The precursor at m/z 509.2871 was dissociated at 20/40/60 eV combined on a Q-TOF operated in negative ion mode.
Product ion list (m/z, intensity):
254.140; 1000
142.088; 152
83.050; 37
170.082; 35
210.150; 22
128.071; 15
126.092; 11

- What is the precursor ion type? [2M-H]-
- Provide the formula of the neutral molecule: C13H21NO4
- Give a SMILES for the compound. O=C(O)CC1CCN(C(=O)C2(O)CCCC2)CC1
